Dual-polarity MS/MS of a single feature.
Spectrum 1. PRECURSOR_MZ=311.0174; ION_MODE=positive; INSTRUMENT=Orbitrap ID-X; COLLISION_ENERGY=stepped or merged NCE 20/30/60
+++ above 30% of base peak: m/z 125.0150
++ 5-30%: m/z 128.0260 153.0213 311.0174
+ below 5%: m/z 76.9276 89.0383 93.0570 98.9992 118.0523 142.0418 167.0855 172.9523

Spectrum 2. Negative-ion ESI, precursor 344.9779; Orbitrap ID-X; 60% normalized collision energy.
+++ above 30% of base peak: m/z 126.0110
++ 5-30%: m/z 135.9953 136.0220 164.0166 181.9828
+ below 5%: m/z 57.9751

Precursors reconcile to 310.0101 from 311.0174 as [M+H]+; 310.0085 from 344.9779 as [M+Cl]-.
{"formula": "C14H12Cl2N2S", "fragments": "from the [M+H]+ precursor, 128.0260 C6H7ClN+; 125.0150 C7H6Cl+; 89.0383 C7H5+", "smiles": "S=C(NCc1cccc(Cl)c1)Nc1ccc(Cl)cc1"}
